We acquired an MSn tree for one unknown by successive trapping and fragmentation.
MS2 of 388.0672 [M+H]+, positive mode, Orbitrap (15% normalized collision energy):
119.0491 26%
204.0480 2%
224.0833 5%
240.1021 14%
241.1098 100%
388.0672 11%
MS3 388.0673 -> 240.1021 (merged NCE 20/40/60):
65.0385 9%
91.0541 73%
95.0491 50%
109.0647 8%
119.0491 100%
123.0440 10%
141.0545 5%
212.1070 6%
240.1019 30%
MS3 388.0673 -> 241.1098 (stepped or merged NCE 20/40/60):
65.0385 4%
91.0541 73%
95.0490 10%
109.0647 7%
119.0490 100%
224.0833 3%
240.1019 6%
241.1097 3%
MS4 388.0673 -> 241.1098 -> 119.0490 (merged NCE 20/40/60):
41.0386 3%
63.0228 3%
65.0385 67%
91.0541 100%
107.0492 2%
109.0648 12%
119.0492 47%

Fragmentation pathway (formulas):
C19H18NO4S2+ -(C4H4O2S2)-> C15H14NO2+
C19H18NO4S2+ -(C4H3O2S2)-> C15H15NO2+ -(C7H8NO)-> C8H7O+
1. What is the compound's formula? C19H17NO4S2
2. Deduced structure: COc1ccc(N(C(=O)c2ccccc2C)S(=O)(=O)c2cccs2)cc1
